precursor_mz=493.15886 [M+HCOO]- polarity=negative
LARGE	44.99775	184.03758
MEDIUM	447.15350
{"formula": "C23H23F3N2O4", "precursor_ion": "C24H24F3N2O6-", "groups": "amide; methoxy; benzene ring; indole; trifluoromethyl", "name": "TG6-10-1", "smiles": "COc1cc(C=CC(=O)NCCn2c(C(F)(F)F)cc3ccccc32)cc(OC)c1OC", "instrument": "Orbitrap ID-X", "collision_energy": "20% (normalized)"}
